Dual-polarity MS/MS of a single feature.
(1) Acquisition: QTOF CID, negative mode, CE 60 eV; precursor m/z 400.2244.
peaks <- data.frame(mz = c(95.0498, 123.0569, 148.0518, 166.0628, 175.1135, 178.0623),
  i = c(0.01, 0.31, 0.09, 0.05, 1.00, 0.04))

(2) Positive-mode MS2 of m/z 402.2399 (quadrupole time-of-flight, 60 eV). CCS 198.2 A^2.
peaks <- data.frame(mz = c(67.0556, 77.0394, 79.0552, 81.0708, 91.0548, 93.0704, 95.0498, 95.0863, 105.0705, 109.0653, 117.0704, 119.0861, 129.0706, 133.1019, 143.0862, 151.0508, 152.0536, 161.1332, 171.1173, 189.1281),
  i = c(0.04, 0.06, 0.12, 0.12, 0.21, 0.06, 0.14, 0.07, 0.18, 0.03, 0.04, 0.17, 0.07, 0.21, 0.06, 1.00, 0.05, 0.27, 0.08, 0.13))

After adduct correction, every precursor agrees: 401.2317 from 400.2244 as [M-H]-, 401.2326 from 402.2399 as [M+H]+.
1. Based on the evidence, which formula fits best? C22H31N3O4
2. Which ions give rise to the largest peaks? from the [M-H]- precursor, 178.0623 C8H8N3O2-, 175.1135 C12H15O-, 166.0628 C7H8N3O2-, 148.0518 C7H6N3O-, 123.0569 C6H7N2O-
3. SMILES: CCOC(=O)C(CNC(=O)c1c(C)c(C)n[nH]c1=O)C1C2CC3CC(C2)CC1C3
